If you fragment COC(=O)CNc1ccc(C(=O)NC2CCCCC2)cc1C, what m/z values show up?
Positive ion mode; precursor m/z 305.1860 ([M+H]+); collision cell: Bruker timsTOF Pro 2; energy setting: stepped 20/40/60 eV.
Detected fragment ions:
strong (>30%): 120.081 [C8H10N+] 146.060 [C9H8NO+] 206.082 [C11H12NO3+] 305.187 [C17H25N2O3+]
medium (5-30%): 91.054 [C7H7+] 107.073 [C7H9N+] 117.058 [C8H7N+] 118.065 [C8H8N+] 163.087 [C9H11N2O+] 180.102 [C10H14NO2+] 223.108 [C11H15N2O3+]
weak (<5%): 106.065 [C7H8N+]
CCS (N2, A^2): 182.2
